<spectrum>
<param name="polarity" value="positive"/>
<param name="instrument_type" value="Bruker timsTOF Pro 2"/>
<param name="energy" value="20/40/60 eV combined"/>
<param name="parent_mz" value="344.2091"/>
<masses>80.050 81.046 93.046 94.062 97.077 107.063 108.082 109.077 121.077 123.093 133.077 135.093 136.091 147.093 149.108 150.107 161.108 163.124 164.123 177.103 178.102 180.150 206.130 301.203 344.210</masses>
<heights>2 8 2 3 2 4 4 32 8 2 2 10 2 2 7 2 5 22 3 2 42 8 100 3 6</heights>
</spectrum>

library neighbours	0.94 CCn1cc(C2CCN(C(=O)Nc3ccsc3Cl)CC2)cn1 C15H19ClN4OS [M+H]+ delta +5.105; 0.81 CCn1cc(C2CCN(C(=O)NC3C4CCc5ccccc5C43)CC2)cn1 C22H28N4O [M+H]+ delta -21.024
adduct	[M+H]+
neutral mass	343.2008
formula	C18H25N5O2
fragments	206.130 C11H16N3O+, 163.124 C10H15N2+, 109.077 C6H9N2+
smiles	CCn1cc(C2CCN(C(=O)Nc3c(C)noc3C3CC3)CC2)cn1
